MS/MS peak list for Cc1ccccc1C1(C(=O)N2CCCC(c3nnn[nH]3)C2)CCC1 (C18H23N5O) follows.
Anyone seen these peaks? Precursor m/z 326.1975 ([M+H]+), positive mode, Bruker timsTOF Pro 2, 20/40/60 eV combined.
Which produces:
m/z=91.0550 intensity=0.11 label=C7H7+ / m/z=105.0706 intensity=0.10 label=C8H9+ / m/z=115.0551 intensity=0.23 label=C9H7+ / m/z=117.0708 intensity=0.69 label=C9H9+ / m/z=130.0784 intensity=0.08 label=C10H10+ / m/z=145.1020 intensity=1.00 label=C11H13+ / m/z=154.1095 intensity=0.08 label=C6H12N5+ / m/z=326.1982 intensity=0.19 label=C18H24N5O+
CCS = 173.7
